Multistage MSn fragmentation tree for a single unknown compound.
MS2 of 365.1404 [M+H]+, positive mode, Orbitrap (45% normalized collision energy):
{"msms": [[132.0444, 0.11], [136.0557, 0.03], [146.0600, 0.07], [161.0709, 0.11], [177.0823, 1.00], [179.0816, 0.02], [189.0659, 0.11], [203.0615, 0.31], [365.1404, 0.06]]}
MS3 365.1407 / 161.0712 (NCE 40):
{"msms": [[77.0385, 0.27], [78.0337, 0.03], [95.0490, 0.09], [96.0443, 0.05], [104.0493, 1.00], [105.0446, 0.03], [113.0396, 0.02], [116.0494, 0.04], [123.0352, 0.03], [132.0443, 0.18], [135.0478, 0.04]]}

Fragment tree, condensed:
C20H18FN4O2+, minus C11H9FN2O gives C9H9N2O+
{"formula": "C20H17FN4O2", "smiles": "Fc1ccc(-c2cc(C(=O)Nc3ccc4c(c3)C(=O)NCC4)n(C)n2)cc1"}
